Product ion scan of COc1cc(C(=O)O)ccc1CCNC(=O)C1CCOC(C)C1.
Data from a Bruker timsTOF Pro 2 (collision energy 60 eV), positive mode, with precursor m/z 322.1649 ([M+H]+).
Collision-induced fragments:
strong (>30%): 77.039 [C6H5+] 79.055 [C6H7+] 103.055 [C8H7+] 105.071 [C8H9+]
medium (5-30%): 81.071 [C6H9+] 90.048 [C7H6+] 91.055 [C7H7+] 118.042 [C8H6O+] 119.049 [C8H7O+] 120.058 [C8H8O+] 131.050 [C9H7O+] 133.066 [C9H9O+] 135.080 [C9H11O+] 149.061 [C9H9O2+] 161.061 [C10H9O2+] 164.048 179.071 [C10H11O3+]
weak (<5%): 92.063 [C7H8+] 147.044 [C9H7O2+] 163.038 [C9H7O3+]
